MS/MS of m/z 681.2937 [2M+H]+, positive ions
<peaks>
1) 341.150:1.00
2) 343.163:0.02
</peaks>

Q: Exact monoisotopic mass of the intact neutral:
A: 340.1423
Q: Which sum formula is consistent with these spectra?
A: C19H20N2O4
Q: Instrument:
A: Bruker timsTOF Pro 2
Q: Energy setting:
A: 40 eV
Q: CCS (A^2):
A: 266.3
